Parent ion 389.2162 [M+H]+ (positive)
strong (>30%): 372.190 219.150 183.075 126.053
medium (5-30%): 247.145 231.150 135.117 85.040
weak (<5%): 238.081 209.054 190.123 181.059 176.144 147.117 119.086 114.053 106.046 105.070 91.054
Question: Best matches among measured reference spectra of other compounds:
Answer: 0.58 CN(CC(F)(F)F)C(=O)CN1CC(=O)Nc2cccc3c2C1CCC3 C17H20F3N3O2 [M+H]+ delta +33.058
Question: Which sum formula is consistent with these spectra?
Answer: C18H27F3N4O2
Question: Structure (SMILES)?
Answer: NC1(CNC(=O)N2CC(=O)N(CCC(F)(F)F)C2)C2CC3CC(C2)CC1C3
Question: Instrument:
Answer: Bruker timsTOF Pro 2
Question: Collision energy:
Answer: 40 eV
Question: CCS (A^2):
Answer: 194.1
